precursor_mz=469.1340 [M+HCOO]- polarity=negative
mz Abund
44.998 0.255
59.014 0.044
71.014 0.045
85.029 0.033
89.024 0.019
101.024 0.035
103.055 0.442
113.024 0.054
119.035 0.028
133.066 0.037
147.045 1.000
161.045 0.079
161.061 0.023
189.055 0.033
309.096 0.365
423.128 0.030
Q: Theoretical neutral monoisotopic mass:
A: 424.1369
Q: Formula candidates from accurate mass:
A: C15H25ClN4O8 (-0.7 ppm), C18H30Cl2N2O3S (+0.9 ppm), C12H25ClF3N6O3P (-2.0 ppm), C20H24O10 (-2.7 ppm), C16H20F4N4O5 (-2.8 ppm); 118 CHNOPSFCl formulas within 5 ppm
Q: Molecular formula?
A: C20H24O10
Q: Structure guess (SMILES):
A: C=C(C(=O)OCC1OC(OC(=O)C=Cc2ccccc2)C(O)C(O)C1O)C(O)CO
Q: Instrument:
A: Orbitrap ID-X, MSn scans merged into one pseudo-MS2
Q: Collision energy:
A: merged NCE 15/20/40/60
